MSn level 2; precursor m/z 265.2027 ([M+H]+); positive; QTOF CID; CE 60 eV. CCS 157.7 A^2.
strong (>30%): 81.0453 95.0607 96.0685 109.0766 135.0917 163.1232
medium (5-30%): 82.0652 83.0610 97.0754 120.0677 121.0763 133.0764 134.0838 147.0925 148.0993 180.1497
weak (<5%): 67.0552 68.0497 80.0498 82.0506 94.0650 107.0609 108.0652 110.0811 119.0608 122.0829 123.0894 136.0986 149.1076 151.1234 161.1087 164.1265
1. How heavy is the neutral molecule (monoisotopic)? 264.1950
2. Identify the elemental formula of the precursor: C14H25N4O+
3. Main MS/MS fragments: 163.1232 C10H15N2+, 135.0917 C8H11N2+, 133.0764 C8H9N2+, 121.0763 C7H9N2+, 109.0766 C6H9N2+, 96.0685 C5H8N2+, 95.0607 C5H7N2+, 81.0453 C4H5N2+
4. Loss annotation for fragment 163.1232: C4H10N2O
5. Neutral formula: C14H24N4O
6. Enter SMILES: CC(N)CC(=O)N1CCC(Cc2nccn2C)CC1
